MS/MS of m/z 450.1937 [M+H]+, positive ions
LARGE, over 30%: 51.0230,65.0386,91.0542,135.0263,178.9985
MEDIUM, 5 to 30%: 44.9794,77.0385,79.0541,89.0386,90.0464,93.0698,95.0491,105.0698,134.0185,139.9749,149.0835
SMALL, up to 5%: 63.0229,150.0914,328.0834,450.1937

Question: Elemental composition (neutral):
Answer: C27H31NOS2
Question: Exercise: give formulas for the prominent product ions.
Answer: 178.9985 C9H7S2+, 105.0698 C8H9+, 95.0491 C6H7O+, 93.0698 C7H9+, 91.0542 C7H7+, 77.0385 C6H5+, 65.0386 C5H5+, 51.0230 C4H3+
Question: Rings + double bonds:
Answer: 13
Question: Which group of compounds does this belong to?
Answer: Organoheterocyclic compounds > Bi- and oligothiophenes
Question: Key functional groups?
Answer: tertiary amine; benzene ring; thiophene; alkyne
Question: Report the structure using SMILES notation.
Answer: N(CC)(CC=CC#CC(C)(C)C)Cc1cccc(OCc2cc(-c3ccsc3)cs2)c1
Question: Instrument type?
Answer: Orbitrap ID-X, MSn scans merged into one pseudo-MS2
Question: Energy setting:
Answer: NCE 20/30/40/60 merged
